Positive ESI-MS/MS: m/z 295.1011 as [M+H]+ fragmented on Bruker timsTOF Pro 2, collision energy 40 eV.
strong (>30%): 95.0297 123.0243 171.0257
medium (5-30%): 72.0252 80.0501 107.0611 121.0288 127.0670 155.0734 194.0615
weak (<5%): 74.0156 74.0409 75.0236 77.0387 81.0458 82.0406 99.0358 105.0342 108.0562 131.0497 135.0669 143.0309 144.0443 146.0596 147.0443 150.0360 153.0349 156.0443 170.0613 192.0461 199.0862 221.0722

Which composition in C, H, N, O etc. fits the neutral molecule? C13H12F2N4O2
Any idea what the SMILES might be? O=C(c1ccccc1OC(F)F)N1CCn2cnnc2C1
Name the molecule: 7-[2-(difluoromethoxy)benzoyl]-5H,6H,7H,8H-[1,2,4]triazolo[4,3-a]pyrazine
